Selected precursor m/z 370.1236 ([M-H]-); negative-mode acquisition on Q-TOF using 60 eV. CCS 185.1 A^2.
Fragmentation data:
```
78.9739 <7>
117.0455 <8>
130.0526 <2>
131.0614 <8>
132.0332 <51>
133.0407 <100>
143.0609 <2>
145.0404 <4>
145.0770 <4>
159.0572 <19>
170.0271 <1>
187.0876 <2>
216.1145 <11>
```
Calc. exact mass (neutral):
371.1304
Precursor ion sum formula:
C19H20N3O3S-
Which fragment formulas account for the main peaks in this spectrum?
159.0572 C9H7N2O-, 133.0407 C7H5N2O-, 132.0332 C7H4N2O-
Deduce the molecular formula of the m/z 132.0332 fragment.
C7H4N2O-
Fragment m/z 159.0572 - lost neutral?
C10H13NO2S
Deduce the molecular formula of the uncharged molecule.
C19H21N3O3S
RDBE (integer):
11
Q: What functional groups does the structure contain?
sulfonamide; benzene ring; piperidine; imidazole
Common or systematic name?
1-(1-phenylmethanesulfonylpiperidin-4-yl)-2,3-dihydro-1H-1,3-benzodiazol-2-one
Please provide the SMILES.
O=c1[nH]c2ccccc2n1C1CCN(S(=O)(=O)Cc2ccccc2)CC1
